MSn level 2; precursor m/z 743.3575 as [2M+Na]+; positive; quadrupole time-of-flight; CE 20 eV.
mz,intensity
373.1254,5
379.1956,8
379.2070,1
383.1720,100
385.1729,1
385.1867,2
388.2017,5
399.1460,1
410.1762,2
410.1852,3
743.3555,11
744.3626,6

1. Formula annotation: C23H24N2O2
